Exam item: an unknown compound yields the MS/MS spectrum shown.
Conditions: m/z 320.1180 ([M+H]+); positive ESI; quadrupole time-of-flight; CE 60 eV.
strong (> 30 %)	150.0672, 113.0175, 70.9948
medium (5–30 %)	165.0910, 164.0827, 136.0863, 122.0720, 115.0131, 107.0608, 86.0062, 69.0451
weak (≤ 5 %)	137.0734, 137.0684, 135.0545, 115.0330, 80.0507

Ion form [M+H]+; neutral M computed as 320.1180 - 1.0073 = 319.1107.
Within 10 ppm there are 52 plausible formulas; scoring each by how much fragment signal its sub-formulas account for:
C14H17N5O2S +1.3 ppm, 100%
C11H18FN5O3S -2.2 ppm, 100%
C11H15F2N5O4 +4.7 ppm, 100%
The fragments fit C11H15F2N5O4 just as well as C14H17N5O2S, but the true formula is C14H17N5O2S (+1.3 ppm, RDBE 9).
Explained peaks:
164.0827 C8H10N3O+, loss of C6H8N2OS
150.0672 C7H8N3O+, loss of C7H10N2OS
122.0720 C6H8N3+, loss of C8H10N2O2S
113.0175 C4H5N2S+, loss of C10H13N3O2
86.0062 C3H4NS+, loss of C11H14N4O2
Solution: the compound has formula C14H17N5O2S and SMILES CC(=O)Nc1nc(CN2CCc3nn(C)c(=O)cc3C2)cs1.
